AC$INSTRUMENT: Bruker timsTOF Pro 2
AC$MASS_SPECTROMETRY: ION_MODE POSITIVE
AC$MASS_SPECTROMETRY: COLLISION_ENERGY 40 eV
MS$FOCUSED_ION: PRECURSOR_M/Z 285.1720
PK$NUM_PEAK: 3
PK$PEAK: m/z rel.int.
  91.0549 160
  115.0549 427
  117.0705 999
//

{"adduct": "[M+H]+", "formula": "C16H20N4O", "smiles": "OC1(Cn2ccnn2)CCN(CC=Cc2ccccc2)C1", "name": "1-(3-phenylprop-2-en-1-yl)-3-[(1H-1,2,3-triazol-1-yl)methyl]pyrrolidin-3-ol"}
